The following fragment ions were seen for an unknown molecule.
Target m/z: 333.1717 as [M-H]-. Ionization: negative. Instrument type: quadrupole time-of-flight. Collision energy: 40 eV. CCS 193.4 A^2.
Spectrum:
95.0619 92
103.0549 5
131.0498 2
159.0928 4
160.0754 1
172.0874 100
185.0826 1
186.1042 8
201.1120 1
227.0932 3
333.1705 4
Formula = C20H22N4O
Groups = amide, benzene ring, pyridine, pyrazole
Smiles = Cc1cc(C)n(-c2ccc(CNC(=O)CCc3ccccc3)cn2)n1
